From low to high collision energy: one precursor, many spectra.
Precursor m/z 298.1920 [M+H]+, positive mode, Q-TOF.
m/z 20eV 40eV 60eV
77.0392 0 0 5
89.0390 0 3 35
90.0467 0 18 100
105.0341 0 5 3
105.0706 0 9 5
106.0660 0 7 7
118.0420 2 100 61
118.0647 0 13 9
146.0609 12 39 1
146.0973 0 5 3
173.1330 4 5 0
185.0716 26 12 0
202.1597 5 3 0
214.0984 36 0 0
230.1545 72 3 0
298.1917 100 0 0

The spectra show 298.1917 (C18H24N3O+) as the strongest signal at low energy, with 90.0467 (C7H6+) taking its place at high energy.
formula	C18H23N3O
smiles	CC1(C)CN(C(=O)c2ccc(Cn3ccnc3)cc2)C1(C)C
